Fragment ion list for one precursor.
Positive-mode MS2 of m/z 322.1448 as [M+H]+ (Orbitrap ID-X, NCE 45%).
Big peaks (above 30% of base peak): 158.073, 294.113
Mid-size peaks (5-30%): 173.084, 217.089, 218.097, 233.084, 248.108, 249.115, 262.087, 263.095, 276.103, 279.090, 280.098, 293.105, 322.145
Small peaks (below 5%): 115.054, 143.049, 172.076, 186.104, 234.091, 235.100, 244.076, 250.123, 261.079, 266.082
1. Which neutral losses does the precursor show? C2H4 (ethylene) to 294.113; C2H6O (ethanol) to 276.103
2. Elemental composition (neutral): C20H19NO3
3. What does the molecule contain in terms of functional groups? ester; methoxy; aniline nitrogen; benzene ring
4. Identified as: CDC25B-IN-1
5. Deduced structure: CCOC(=O)c1cccc(Nc2cc(OC)cc3ccccc23)c1
